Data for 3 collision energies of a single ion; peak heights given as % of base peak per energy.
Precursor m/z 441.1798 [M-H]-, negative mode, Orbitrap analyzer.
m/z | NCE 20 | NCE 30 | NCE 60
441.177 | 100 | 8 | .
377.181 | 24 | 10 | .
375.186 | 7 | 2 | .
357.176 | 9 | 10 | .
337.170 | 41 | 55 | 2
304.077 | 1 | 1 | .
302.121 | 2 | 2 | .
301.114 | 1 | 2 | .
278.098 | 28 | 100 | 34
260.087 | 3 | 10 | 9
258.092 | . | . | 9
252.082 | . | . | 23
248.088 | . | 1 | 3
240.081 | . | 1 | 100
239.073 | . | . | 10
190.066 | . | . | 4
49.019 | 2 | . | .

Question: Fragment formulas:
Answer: 357.176 C24H22FN2-, 260.087 C18H11FN-
Question: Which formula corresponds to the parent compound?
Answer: C25H25F3N2O2
Question: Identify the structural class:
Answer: Harmala alkaloids
Question: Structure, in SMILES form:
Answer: Fc1cc(C=CC(=O)O)cc(F)c1C1c2[nH]c3ccccc3c2CC(C)N1CC(C)(C)F
